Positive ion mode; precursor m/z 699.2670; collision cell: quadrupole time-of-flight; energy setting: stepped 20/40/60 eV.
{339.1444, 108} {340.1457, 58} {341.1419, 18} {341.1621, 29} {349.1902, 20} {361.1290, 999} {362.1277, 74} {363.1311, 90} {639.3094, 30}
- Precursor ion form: [2M+Na]+
- Empirical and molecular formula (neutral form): C17H23ClN2O3
- Peak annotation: 361.1290 C17H23ClN2NaO3+
